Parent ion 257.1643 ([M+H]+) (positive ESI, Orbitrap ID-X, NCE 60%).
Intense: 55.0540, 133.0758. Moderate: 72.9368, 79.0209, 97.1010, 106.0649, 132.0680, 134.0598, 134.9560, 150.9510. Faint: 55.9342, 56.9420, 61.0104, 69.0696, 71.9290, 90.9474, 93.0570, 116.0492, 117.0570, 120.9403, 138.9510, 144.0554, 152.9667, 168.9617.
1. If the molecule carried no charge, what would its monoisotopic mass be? 256.1576
2. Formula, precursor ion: C16H21N2O+
3. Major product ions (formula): 133.0758 C8H9N2+; 132.0680 C8H8N2+; 106.0649 C7H8N+; 97.1010 C7H13+; 55.0540 C4H7+
4. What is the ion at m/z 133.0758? C8H9N2+
5. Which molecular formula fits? C16H20N2O
6. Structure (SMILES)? O=C(CC1CCCCC1)Nc1cccc2[nH]ccc12
